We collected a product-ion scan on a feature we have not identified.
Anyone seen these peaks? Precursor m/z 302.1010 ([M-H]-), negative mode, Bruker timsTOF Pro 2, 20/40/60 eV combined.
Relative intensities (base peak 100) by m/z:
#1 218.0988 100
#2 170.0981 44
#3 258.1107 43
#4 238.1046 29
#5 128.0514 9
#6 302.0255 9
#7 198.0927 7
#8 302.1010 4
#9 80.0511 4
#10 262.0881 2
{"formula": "C14H16F3NO3", "smiles": "CC(C)(CC(F)(F)F)C(=O)Nc1cccc(CC(=O)O)c1"}
